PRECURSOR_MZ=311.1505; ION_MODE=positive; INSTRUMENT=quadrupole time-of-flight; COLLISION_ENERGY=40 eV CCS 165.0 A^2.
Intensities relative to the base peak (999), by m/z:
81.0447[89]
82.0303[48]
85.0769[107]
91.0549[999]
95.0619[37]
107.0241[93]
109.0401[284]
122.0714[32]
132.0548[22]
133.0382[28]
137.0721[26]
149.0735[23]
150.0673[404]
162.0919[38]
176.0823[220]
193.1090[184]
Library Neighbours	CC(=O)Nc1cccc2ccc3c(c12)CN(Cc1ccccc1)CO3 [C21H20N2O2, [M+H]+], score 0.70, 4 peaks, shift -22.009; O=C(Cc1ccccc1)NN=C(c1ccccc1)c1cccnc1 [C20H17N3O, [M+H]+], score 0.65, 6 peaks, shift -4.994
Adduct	[M+H]+
Candidate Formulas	C17H18N4O2 (+0.8 ppm), C16H22O6 (+5.1 ppm), C13H26O6S (-5.8 ppm), C13H24ClFN2O3 (-8.8 ppm); 31 CHNOPSFCl formulas within 10 ppm
Formula	C17H18N4O2
Precursor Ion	C17H19N4O2+
Diagnostic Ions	91.0549 = benzyl/tropylium
Smiles	O=C(Cc1ccccc1)N1CCN(C(=O)c2ccnnc2)CC1
